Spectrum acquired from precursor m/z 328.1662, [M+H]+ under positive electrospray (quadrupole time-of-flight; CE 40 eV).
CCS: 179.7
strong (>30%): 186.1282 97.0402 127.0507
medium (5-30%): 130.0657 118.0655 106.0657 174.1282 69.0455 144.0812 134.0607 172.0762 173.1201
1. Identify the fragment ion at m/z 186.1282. C13H16N+
2. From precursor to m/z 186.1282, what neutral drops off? C5H6N2O3
3. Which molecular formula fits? C18H21N3O3
4. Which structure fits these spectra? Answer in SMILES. Cc1noc(COCC(=O)N2CC3(CCCC3)c3ccccc32)n1
